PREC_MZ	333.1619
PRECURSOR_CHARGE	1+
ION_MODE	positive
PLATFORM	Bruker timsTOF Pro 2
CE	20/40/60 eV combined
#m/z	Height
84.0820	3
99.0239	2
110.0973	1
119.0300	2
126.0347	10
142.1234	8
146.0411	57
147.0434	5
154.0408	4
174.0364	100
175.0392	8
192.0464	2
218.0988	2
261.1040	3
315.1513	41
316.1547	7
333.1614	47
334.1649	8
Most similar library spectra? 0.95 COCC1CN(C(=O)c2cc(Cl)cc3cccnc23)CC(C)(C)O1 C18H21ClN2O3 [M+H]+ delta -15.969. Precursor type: [M+H]+. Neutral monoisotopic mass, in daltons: 332.1536. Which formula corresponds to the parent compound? C18H21FN2O3. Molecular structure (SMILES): COCC1CN(C(=O)c2cc(F)cc3cccnc23)CC(C)(C)O1.
